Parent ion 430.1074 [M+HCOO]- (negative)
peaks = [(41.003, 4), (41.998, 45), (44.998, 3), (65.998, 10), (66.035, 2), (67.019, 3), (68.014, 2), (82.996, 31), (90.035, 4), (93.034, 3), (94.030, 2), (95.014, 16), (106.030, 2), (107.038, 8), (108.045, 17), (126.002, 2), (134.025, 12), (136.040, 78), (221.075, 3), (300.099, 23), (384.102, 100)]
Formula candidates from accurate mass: C19H19N3O4S (-1.1 ppm), C10H18F6N5O2P (-2.7 ppm), C13H25Cl2N5O2S (-3.6 ppm), C9H20ClF4N7OS (+4.5 ppm); 70 CHNOPSFCl formulas within 5 ppm. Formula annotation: C19H19N3O4S. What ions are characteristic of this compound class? 41.998 = cyanate. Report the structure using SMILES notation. O=C(NC1CC2CC1N(C(=O)Nc1ccc3c(c1)OCO3)C2)c1cccs1. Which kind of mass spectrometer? Orbitrap ID-X, MSn scans merged into one pseudo-MS2. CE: stepped or merged NCE 15/20/40/60.
